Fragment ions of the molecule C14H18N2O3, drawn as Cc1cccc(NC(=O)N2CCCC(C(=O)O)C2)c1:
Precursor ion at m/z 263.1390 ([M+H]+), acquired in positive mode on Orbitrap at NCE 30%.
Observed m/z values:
strong (>30%): 84.0803 [C5H10N+] 112.0753 [C6H10NO+] 130.0858 [C6H12NO2+]
medium (5-30%): 128.0702 [C6H10NO2+] 245.1283 [C14H17N2O2+]
weak (<5%): 134.0597 [C8H8NO+] 202.1224 [C13H16NO+] 263.1387 [C14H19N2O3+]
